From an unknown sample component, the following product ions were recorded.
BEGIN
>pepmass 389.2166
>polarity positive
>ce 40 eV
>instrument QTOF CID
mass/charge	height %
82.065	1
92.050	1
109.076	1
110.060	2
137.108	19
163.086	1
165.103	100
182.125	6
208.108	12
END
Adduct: [M+H]+. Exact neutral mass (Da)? 388.2086. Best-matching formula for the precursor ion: C18H28F3N4O2+. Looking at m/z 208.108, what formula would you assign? C10H14N3O2+. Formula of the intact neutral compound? C18H27F3N4O2. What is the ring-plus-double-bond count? 6. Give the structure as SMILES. CCc1n[nH]c(=O)c(CNC(=O)NC(C2CCCCC2)C(F)(F)F)c1CC.
